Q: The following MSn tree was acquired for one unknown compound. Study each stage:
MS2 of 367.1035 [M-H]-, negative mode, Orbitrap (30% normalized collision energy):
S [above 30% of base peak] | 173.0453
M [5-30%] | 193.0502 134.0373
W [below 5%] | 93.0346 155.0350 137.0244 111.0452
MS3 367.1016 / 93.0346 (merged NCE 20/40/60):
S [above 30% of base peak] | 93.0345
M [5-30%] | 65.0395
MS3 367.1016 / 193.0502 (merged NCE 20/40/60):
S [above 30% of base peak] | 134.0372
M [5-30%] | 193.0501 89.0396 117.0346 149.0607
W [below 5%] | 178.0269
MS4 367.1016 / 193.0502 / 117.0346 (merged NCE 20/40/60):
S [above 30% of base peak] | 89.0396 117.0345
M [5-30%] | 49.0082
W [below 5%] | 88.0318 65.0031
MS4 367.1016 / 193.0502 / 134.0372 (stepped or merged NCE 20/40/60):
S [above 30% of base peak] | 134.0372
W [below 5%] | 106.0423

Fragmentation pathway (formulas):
C17H19O9-, minus C11H14O8 gives C6H5O-
C17H19O9-, minus C7H10O5 gives C10H9O4-, minus C2H4O3 gives C8H5O-
C17H19O9-, minus C7H10O5 gives C10H9O4-, minus C2H3O2 gives C8H6O2-
Q: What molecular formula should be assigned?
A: C17H20O9
Q: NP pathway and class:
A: Shikimates and Phenylpropanoids / Phenylpropanoids (C6-C3) / Cinnamic acids and derivatives
Q: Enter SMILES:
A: C(=CC(=O)OC1C(O)CC(O)(C(=O)O)CC1O)c1ccc(O)c(OC)c1
Q: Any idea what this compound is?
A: 4-Feruloylquinic acid
